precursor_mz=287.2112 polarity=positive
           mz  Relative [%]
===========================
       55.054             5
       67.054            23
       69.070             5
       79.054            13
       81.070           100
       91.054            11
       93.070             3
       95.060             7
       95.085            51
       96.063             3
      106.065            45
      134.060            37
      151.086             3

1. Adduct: [M+H]+
2. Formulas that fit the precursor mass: C18H26N2O (-2.1 ppm), C13H26F4N2 (+2.5 ppm), C11H23FN8 (+3.3 ppm); 4 CHNOPSFCl formulas within 5 ppm
3. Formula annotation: C18H26N2O
4. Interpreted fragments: 134.060 C8H8NO+; 106.065 C7H8N+; 95.085 C7H11+; 91.054 C7H7+; 81.070 C6H9+; 79.054 C6H7+; 69.070 C5H9+; 67.054 C5H7+
5. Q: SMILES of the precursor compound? NC(=O)c1ccc(CNC2CCCCC23CCCC3)cc1
6. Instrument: Orbitrap ID-X
7. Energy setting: NCE 60
